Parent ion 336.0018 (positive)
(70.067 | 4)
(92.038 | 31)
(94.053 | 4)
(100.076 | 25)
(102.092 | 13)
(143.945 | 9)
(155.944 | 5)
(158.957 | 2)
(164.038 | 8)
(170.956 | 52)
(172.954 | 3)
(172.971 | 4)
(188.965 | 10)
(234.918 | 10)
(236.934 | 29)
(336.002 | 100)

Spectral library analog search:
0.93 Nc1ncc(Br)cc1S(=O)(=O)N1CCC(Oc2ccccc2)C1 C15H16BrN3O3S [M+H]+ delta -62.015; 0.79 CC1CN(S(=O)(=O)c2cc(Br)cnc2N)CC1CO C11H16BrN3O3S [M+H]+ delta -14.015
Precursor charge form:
[M+H]+
Candidate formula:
C10H14BrN3O3S
Which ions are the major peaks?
236.934 C5H6BrN2O2S+, 170.956 C5H4BrN2+, 92.038 C5H4N2+
To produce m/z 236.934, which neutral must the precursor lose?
C5H9NO
Substructure-indicative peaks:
70.067 = pyrrolinium (proline/pyrrolidine immonium)
Give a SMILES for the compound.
COC1CCN(S(=O)(=O)c2cc(Br)cnc2N)C1
MS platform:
Bruker timsTOF Pro 2
Which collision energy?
stepped 20/40/60 eV
Collision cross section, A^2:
161.3
